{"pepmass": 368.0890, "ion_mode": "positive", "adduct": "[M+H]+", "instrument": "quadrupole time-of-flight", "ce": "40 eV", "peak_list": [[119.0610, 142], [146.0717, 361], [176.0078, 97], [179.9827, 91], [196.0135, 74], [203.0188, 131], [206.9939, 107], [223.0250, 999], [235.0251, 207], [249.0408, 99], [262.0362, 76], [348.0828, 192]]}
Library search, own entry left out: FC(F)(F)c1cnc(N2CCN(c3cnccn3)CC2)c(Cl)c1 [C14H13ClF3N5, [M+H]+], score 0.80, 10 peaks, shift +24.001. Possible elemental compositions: C16H13ClF3N5 (+1.5 ppm), C12H18ClF4NO5 (+2.1 ppm), C15H17N3O6S (-5.7 ppm); 130 CHNOPSFCl formulas within 10 ppm. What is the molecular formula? C16H13ClF3N5. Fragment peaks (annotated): 235.0251 C9H7ClF3N2+, 223.0250 C8H7ClF3N2+, 146.0717 C8H8N3+. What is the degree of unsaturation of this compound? 11. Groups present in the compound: nitrile, pyridine, piperazine, trifluoromethyl, aryl chloride. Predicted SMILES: N#Cc1ccc(N2CCN(c3ncc(C(F)(F)F)cc3Cl)CC2)cn1.
